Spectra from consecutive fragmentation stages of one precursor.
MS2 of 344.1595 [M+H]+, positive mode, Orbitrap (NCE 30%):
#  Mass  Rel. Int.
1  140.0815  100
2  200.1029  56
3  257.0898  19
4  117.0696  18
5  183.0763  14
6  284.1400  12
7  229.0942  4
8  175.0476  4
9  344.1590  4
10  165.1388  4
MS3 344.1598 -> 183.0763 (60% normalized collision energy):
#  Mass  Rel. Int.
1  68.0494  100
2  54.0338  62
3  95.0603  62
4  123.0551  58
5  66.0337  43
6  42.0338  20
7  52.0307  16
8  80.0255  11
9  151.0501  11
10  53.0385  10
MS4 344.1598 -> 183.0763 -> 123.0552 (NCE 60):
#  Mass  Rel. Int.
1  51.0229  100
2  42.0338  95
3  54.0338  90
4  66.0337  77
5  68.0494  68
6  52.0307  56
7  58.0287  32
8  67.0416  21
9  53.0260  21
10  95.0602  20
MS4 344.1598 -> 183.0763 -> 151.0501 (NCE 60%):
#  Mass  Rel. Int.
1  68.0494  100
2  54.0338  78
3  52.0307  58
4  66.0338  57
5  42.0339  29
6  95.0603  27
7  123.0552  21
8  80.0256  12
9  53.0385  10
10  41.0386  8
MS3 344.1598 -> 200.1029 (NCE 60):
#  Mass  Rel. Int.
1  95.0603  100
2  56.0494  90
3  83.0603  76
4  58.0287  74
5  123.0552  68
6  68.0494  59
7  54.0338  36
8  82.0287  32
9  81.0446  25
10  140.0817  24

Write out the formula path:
C18H22N3O4+ -(C10H11NO)-> C8H11N2O3+ -(C2H4O2)-> C6H7N2O+
C18H22N3O4+ -(C10H11NO)-> C8H11N2O3+ -(CH4O)-> C7H7N2O2+
C18H22N3O4+ -(C10H8O)-> C8H14N3O3+
Question: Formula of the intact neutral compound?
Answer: C18H21N3O4
Question: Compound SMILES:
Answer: COC(=O)C(Cc1c[nH]n(C)c1=O)NC(=O)C1Cc2ccccc2C1
